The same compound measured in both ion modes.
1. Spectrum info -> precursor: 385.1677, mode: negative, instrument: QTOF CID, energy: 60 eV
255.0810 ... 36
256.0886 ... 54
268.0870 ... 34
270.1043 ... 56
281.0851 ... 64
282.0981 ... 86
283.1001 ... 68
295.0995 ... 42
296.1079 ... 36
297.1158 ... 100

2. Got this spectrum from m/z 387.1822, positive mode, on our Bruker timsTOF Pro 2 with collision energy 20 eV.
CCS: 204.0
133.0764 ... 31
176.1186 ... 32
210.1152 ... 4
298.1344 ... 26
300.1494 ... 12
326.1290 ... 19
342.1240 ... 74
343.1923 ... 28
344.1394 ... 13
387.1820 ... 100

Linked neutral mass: 386.1750 from 385.1677 as [M-H]-; 386.1749 from 387.1822 as [M+H]+
formula	C23H22N4O2
fragments	from the [M-H]- precursor, 297.1158 C19H13N4-; 295.0995 C19H11N4-; 270.1043 C18H12N3-; 268.0870 C18H10N3-; 256.0886 C17H10N3-
smiles	CCN1CC(=Cc2cc(C#N)n(C)c2C)c2nc3ccccc3c(C(=O)O)c2C1
